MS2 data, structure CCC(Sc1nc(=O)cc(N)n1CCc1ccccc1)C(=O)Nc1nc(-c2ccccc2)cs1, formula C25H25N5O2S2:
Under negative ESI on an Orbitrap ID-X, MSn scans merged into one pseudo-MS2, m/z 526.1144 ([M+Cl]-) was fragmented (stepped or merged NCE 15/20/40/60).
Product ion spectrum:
strong (>30%): 277.0473 [C13H13N2OS2-] 175.0329 191.9941
medium (5-30%): 490.1402 65.9981 210.0341 [C8H8N3O2S-] 388.1248 314.0972 [C16H16N3O2S-]
